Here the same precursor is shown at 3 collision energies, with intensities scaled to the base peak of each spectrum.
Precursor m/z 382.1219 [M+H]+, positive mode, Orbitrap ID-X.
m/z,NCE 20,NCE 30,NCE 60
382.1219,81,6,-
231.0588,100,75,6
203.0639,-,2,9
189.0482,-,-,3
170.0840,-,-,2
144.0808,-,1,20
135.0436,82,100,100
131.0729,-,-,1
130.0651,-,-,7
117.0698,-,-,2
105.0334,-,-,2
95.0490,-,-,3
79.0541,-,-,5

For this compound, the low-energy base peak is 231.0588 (C12H11N2OS+) and the high-energy base peak is 135.0436 (C8H7O2+).
fragments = 231.0588 C12H11N2OS+; 135.0436 C8H7O2+
formula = C20H19N3O3S
smiles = Cc1ccccc1-n1ccnc1SCC(=O)NCc1ccc2c(c1)OCO2
